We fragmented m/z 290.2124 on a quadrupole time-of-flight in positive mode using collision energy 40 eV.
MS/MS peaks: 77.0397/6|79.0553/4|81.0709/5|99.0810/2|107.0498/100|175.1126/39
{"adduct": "[M+H]+", "neutral_mass": "289.2042", "precursor_ion": "C18H28NO2+", "fragments": "175.1126 C12H15O+, 107.0498 C7H7O+, 81.0709 C6H9+, 79.0553 C6H7+, 77.0397 C6H5+", "diagnostic_ions": "77.0397 = phenyl", "formula": "C18H27NO2", "rdbe": "6", "groups": "secondary amine; benzene ring", "smiles": "CC1(NCc2cccc(OC3CCCC3)c2)CCOCC1"}
